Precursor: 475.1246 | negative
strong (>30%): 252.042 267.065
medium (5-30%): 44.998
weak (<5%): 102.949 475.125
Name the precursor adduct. [M+HCOO]-
Enter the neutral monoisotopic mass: 430.1264
Candidate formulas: C22H22O9 (0.0 ppm), C17H19N8O4P (-0.7 ppm), C19H19F5N4S (+3.1 ppm), C14H27Cl2F3N2O5 (+3.5 ppm), C18H21ClF6N2O (+4.0 ppm); 127 CHNOPSFCl formulas within 5 ppm
State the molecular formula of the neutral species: C22H22O9
Natural-product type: Shikimates and Phenylpropanoids; Isoflavonoids
What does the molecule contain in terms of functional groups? alcohol; methoxy; glycoside; benzene ring
Putative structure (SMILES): COc1ccc(-c2coc3cc(OC4OC(CO)C(O)C(O)C4O)ccc3c2=O)cc1
Identity: Ononin
Instrument: Orbitrap ID-X
Energy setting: NCE 15/20/60 merged
